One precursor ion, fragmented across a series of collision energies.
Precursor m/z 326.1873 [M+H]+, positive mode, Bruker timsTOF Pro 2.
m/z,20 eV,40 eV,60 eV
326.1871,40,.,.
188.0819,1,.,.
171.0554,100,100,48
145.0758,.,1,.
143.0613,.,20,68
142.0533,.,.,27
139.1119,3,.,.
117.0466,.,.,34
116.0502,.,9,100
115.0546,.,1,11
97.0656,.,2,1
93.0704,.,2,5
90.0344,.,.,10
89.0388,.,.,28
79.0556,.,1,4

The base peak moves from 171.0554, C10H7N2O+, at the lowest energy to 116.0502, C8H6N+, at the highest.
Base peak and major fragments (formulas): 171.0554 C10H7N2O+; 143.0613 C9H7N2+; 142.0533 C9H6N2+; 116.0502 C8H6N+; 89.0388 C7H5+
What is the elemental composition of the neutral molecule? C19H23N3O2
What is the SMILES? CC1(C)C(NC(=O)c2ccc(-n3cccn3)cc2)C2CCCOC21
